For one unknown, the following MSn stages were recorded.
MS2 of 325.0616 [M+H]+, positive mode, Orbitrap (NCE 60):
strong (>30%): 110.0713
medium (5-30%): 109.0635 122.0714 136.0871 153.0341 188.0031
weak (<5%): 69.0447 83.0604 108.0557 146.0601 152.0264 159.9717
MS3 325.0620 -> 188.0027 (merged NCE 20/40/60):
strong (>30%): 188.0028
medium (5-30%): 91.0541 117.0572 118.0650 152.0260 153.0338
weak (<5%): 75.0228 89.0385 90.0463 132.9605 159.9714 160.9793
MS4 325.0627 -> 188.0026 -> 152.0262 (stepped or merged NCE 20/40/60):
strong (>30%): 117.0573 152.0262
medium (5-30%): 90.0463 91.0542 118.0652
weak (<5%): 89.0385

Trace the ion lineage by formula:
C14H15Cl2N4O+ -(C6H7N3O)-> C8H8Cl2N+ -(ClH)-> C8H7ClN+
Formula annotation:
C14H14Cl2N4O
Suggested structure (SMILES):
CC(C(=O)Nc1cc(Cl)ccc1Cl)N1CCn2ccnc21
